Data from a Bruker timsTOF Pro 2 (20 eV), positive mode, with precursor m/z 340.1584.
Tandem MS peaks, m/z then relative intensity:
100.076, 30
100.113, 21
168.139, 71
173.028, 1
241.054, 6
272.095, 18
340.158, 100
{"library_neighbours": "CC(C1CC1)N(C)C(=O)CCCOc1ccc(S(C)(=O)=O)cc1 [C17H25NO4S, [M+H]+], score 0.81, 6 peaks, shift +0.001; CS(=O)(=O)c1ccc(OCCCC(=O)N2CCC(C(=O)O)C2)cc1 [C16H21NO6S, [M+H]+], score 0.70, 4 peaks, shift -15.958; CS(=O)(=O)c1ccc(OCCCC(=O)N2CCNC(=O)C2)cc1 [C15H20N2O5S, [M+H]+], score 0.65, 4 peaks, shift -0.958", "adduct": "[M+H]+", "formula": "C17H25NO4S", "fragments": "272.095 C12H18NO4S+, 241.054 C11H13O4S+, 168.139 C10H18NO+, 100.113 C6H14N+, 100.076 C5H10NO+", "rdbe": "6", "smiles": "C(CCC(=O)N(C)C1CCCC1)Oc1ccc(S(C)(=O)=O)cc1"}
